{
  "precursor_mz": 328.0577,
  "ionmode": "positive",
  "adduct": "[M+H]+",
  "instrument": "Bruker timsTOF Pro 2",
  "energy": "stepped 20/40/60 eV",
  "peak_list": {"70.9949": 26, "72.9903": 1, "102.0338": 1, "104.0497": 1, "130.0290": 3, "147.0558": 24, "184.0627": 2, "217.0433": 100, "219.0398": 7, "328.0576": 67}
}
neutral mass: 327.0500
precursor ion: C16H14N3OS2+
fragments: 217.0433 C11H9N2OS+
formula: C16H13N3OS2
rdbe: 12
groups: amide, thioether, benzene ring, pyridine, thiazole
smiles: c1cc(C(N)=O)ccc1-c1nc(CSc2ccccn2)cs1
